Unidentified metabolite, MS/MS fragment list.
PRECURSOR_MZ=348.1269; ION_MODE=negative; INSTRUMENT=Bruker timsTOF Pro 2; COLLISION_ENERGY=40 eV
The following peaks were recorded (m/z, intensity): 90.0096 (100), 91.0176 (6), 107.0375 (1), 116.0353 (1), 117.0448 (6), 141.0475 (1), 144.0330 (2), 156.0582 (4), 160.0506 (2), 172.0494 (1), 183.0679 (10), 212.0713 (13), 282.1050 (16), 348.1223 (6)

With [M-H]- as the ion type, we get M = 348.1269 + 1.0073 = 349.1342.
Elemental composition C19H16FN5O (+0.8 ppm, RDBE 14), picked from 63 formulas within 10 ppm.
Annotated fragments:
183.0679 C10H7N4-, loss of C9H8FNO
90.0096 C4N3-, loss of C15H15FN2O
The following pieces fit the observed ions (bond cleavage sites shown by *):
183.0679 *c1ccc(-n2ncc(C#N)c2N)cc1
90.0096 *c1c(C#N)cnn1*
Spectrum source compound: N#Cc1cnn(-c2ccc(C(=O)NCCc3ccc(F)cc3)cc2)c1N, C19H16FN5O.
